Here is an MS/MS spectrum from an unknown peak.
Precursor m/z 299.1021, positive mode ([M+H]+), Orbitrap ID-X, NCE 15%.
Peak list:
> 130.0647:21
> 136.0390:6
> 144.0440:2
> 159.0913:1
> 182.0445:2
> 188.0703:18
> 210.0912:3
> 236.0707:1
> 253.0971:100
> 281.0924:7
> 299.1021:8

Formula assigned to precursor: C16H15N2O4+. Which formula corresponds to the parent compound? C16H14N2O4. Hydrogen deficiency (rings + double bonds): 11. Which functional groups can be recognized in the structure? carboxylic acid; amide; benzene ring; indole; furan. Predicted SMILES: C(c1c[nH]c2ccccc12)C(NC(=O)c1ccco1)C(=O)O.
